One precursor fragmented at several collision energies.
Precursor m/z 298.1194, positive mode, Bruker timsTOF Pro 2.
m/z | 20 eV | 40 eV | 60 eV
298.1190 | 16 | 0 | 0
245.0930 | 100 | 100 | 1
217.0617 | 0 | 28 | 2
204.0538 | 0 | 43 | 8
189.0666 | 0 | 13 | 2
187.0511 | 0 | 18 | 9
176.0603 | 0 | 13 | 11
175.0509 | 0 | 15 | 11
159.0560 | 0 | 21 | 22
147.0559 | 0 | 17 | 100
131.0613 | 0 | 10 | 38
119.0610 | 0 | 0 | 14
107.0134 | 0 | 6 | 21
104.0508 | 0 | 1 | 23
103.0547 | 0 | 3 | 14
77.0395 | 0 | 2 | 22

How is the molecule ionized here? [M+H]+. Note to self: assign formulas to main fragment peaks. 245.0930 C13H13N2O3+, 217.0617 C11H9N2O3+, 189.0666 C10H9N2O2+, 187.0511 C10H7N2O2+, 175.0509 C9H7N2O2+, 159.0560 C9H7N2O+, 107.0134 C6H3O2+, 103.0547 C8H7+. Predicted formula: C16H15N3O3. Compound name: 3-[3-(3,4-dihydro-2H-1,5-benzodioxepin-7-yl)-6-oxo-1,6-dihydropyridazin-1-yl]propanenitrile. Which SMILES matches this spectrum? c1(=O)ccc(-c2ccc3c(c2)OCCCO3)nn1CCC#N.
